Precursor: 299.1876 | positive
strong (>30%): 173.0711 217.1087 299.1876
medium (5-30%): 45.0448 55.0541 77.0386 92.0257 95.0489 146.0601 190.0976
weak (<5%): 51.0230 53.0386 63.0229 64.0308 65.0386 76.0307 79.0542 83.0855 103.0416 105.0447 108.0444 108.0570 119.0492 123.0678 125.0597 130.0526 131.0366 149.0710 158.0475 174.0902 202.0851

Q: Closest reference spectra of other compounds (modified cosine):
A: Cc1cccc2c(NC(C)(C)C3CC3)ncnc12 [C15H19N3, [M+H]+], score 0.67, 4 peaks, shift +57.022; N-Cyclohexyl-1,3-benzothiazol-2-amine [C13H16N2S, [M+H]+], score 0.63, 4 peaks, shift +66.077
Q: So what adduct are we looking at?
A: [M+H]+
Q: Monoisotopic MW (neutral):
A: 298.1794
Q: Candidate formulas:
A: C14H23FN4O2 (-0.6 ppm), C16H27ClN2O (-2.9 ppm), C17H22N4O (+3.2 ppm); 8 CHNOPSFCl formulas within 5 ppm
Q: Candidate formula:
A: C17H22N4O
Q: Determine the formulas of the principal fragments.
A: 217.1087 C11H13N4O+; 95.0489 C6H7O+; 92.0257 C6H4O+
Q: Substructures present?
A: methoxy, aniline nitrogen, benzene ring, pyrimidine
Q: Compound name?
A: VUT-MK142
Q: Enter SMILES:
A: COc1ccc(Nc2cc(NC3CCCCC3)ncn2)cc1
Q: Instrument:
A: Orbitrap ID-X, MSn scans merged into one pseudo-MS2
Q: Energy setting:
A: stepped or merged NCE 20/40/45/60
